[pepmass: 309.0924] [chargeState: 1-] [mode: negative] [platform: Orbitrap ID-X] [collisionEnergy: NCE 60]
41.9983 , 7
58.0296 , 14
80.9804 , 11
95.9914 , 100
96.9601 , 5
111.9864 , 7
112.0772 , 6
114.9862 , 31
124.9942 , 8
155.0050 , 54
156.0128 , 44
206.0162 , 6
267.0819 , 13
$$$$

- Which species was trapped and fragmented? [M-H]-
- MolecularFormula: C14H18N2O4S
- Write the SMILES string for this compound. COC(=O)c1csc(NC(=O)C2(C)CCN(C(C)=O)C2)c1
